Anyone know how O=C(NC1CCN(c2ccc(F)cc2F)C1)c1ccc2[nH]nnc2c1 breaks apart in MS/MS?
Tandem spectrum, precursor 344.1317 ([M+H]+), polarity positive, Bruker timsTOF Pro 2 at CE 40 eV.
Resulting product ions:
[
- 90.0341 = 26 C6H4N+
- 118.0293 = 94
- 140.0316 = 9 C7H4F2N+
- 142.0471 = 5 C7H6F2N+
- 146.0356 = 100 C7H4N3O+
- 180.0622 = 2 C10H8F2N+
- 182.0787 = 27 C10H10F2N+
]
CCS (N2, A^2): 181.2
